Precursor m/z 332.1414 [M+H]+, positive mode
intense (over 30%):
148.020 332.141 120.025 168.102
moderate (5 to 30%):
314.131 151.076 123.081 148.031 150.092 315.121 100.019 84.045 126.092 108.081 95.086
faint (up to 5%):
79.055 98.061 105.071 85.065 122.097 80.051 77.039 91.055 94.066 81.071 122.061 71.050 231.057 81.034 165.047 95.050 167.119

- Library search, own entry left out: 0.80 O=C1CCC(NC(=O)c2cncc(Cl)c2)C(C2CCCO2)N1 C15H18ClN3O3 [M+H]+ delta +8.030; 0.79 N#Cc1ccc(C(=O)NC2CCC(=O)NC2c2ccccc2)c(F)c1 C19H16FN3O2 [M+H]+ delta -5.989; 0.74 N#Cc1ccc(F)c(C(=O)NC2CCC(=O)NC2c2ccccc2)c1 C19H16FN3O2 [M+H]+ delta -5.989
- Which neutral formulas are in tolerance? C12H21F4N3OS (-0.1 ppm), C10H18FN9OS (+0.7 ppm), C17H18FN3O3 (+2.7 ppm), C13H22F4NO2P (+5.1 ppm), C25H17N (-6.0 ppm); 55 CHNOPSFCl formulas within 10 ppm
- What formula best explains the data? C17H18FN3O3
- Parent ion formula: C17H19FN3O3+
- What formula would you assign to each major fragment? 314.131 C17H17FN3O2+, 168.102 C9H14NO2+, 151.076 C9H11O2+, 148.020 C8H3FNO+, 120.025 C7H3FN+
- Annotated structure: N#Cc1cc(C(=O)NC2CCC(=O)NC2C2CCCO2)ccc1F
- Instrument: Bruker timsTOF Pro 2
- Energy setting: stepped 20/40/60 eV
- CCS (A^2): 187.2
